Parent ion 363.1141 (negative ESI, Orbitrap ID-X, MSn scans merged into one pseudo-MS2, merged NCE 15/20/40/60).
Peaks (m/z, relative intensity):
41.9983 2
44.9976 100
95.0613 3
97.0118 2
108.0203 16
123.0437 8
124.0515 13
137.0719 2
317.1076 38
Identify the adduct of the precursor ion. [M+HCOO]-. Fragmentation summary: 317.1076 C15H17N4O2S-, 124.0515 C5H6N3O-, 108.0203 C4H2N3O-. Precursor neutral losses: CH2O2 (formic acid from the adduct) to 317.1076. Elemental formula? C15H18N4O2S. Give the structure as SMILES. CC(=O)Nc1cnn(C2CCN(C(=O)c3cc(C)cs3)C2)c1.
